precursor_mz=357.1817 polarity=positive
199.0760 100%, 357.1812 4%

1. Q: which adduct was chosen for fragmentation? [M+H]+
2. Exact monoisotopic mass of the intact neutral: 356.1736
3. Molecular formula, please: C20H24N2O4
4. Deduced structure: COCC(=O)N1CCN(C(=O)c2c(-c3ccccc3)oc(C)c2C)CC1
5. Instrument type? Bruker timsTOF Pro 2
6. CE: 20 eV
7. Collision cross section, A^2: 186.7
